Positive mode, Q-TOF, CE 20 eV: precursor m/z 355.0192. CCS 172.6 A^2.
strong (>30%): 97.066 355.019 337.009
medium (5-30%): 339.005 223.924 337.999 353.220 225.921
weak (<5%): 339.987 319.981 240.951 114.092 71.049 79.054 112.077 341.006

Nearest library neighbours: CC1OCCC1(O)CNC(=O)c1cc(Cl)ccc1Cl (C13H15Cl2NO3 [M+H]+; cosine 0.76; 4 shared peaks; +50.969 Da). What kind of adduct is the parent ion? [M+H]+. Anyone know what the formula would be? C11H15ClN2O5S2. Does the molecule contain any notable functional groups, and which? amide; alcohol; sulfonamide; thiophene; aryl chloride. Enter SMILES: NS(=O)(=O)c1sc(Cl)cc1C(=O)NCC(O)C1CCCO1. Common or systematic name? 5-chloro-N-[2-hydroxy-2-(oxolan-2-yl)ethyl]-2-sulfamoylthiophene-3-carboxamide.
